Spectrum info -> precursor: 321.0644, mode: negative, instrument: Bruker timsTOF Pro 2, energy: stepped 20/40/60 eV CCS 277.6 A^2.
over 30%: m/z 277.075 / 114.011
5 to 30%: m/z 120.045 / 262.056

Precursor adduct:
[M-H]-
Formulas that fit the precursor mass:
C15H15ClN2O4 (-1.1 ppm), C8H12ClFN8O3 (+3.7 ppm), C8H20ClN2O7P (+6.2 ppm); 84 CHNOPSFCl formulas within 10 ppm
Molecular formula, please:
C15H15ClN2O4
Q: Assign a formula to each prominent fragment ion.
277.075 C14H14ClN2O2-; 120.045 C7H6NO-; 114.011 C5H5ClN-
Which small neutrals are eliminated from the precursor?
CO2 (carbon dioxide) to 277.075
Which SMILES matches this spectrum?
C(=O)(NC(C(=O)O)c1ccc(OC)cc1)c1cc(Cl)cn1C
